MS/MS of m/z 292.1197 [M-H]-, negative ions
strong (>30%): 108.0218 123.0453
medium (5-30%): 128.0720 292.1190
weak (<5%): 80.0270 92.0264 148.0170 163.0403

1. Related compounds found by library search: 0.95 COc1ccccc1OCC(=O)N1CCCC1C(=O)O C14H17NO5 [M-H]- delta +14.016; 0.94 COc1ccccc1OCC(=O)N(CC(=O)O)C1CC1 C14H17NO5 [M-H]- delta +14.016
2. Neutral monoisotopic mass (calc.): 293.1263
3. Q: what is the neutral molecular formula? C15H19NO5
4. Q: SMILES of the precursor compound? COc1cccc(OCC(=O)N2CCCC2(C)C(=O)O)c1
5. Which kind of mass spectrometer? Bruker timsTOF Pro 2
6. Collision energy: stepped 20/40/60 eV
7. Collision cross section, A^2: 166.5
